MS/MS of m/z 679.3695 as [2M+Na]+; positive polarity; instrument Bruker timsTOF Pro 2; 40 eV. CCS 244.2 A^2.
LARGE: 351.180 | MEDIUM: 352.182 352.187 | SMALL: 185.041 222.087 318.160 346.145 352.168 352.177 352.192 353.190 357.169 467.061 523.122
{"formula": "C18H24N4O2", "fragments": "351.180 C18H24N4NaO2+"}
